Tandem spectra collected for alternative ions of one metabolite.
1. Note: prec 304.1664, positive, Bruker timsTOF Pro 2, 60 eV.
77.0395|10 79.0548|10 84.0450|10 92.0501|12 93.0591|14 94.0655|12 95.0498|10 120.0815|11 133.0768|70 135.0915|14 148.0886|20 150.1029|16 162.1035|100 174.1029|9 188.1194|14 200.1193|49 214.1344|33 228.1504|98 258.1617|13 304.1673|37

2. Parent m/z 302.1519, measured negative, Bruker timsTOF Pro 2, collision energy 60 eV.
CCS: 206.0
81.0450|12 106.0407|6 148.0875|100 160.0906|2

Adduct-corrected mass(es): 303.1591 from 304.1664 as [M+H]+, 303.1592 from 302.1519 as [M-H]-.
1. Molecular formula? C16H21N3O3
2. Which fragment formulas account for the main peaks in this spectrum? from the [M-H]- precursor, 148.0875 C8H10N3-, 106.0407 C5H4N3-
3. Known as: rac-(3aR,7aR)-2-(2-cyclopropyl-6-methylpyrimidin-4-yl)-octahydropyrano[3,4-c]pyrrole-7a-carboxylic acid
4. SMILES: c1(N2CC3COCCC3(C(=O)O)C2)cc(C)nc(C2CC2)n1
